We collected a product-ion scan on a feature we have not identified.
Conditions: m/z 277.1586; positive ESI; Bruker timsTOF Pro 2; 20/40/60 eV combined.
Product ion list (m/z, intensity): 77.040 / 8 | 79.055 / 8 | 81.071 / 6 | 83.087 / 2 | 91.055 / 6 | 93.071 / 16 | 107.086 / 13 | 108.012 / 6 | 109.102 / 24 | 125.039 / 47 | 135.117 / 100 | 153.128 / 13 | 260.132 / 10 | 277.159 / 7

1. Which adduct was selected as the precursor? [M+H]+
2. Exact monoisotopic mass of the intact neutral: 276.1508
3. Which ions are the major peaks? 260.132 C12H22NO3S+, 153.128 C10H17O+, 135.117 C10H15+, 109.102 C8H13+, 107.086 C8H11+, 93.071 C7H9+, 79.055 C6H7+, 77.040 C6H5+
4. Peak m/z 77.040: C6H5+
5. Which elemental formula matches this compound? C12H24N2O3S
6. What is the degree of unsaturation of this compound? 2
7. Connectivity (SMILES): O=S(N)(=O)CCNC(=O)CC(C)C1CCCCC1
